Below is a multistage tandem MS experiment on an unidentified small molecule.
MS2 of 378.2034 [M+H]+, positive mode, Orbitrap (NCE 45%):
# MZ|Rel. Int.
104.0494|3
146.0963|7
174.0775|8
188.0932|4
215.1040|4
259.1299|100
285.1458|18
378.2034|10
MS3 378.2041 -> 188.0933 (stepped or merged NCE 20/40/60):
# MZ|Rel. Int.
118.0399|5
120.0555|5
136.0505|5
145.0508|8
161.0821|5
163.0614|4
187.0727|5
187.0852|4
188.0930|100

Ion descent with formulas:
C20H24N7O+ -(C11H14N2O)-> C9H10N5+
Predicted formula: C20H23N7O
Assigned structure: c1ccc(N2CCN(c3nc(N4CCOCC4)c4nccnc4n3)CC2)cc1
